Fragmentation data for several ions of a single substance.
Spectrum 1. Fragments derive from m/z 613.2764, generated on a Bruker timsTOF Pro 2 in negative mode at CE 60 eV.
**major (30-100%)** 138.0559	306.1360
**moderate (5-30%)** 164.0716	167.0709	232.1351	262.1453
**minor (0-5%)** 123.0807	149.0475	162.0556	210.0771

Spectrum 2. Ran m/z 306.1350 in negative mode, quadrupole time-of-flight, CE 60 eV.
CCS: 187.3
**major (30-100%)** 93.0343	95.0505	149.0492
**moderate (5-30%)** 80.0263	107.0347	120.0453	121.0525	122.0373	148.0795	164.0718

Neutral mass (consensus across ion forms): 307.1418 from 613.2764 as [2M-H]-, 307.1423 from 306.1350 as [M-H]-
Deduce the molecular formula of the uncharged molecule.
C16H21NO5
What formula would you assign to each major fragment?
from the [2M-H]- precursor, 306.1360 C16H20NO5-; 262.1453 C15H20NO3-; 232.1351 C14H18NO2-; 164.0716 C9H10NO2-; 138.0559 C7H8NO2-
What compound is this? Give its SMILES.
Cc1coc(C)c1C(=O)NC1CCOC2(C1)CC(C(=O)O)C2
